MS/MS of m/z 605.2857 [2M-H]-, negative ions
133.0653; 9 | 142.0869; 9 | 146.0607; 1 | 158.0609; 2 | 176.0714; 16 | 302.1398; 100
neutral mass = 303.1471
formula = C17H21NO4
smiles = c1cccc2c1CC(C(=O)NCC(CC1CC1)C(=O)O)CO2
instrument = Bruker timsTOF Pro 2
collision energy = stepped 20/40/60 eV
ccs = 241.7
